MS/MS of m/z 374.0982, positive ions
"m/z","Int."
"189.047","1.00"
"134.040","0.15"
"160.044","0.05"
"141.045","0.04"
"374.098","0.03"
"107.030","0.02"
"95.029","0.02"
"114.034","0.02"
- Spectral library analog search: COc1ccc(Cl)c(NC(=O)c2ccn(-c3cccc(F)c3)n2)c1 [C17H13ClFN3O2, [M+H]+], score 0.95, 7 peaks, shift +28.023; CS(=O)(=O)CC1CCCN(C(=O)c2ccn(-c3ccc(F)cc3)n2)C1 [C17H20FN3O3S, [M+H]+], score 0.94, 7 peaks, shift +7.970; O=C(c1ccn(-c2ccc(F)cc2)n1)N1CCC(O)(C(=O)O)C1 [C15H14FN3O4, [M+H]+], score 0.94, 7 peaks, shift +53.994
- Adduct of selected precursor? [M+H]+
- Identify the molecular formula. C18H16FN3O3S
- What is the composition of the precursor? C18H17FN3O3S+
- Major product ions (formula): 189.047 C10H6FN2O+
- Resolved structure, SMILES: CN(C(=O)c1ccn(-c2ccccc2F)n1)c1ccc(S(C)(=O)=O)cc1
- Which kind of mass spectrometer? Bruker timsTOF Pro 2
- Energy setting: stepped 20/40/60 eV
- CCS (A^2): 190.4
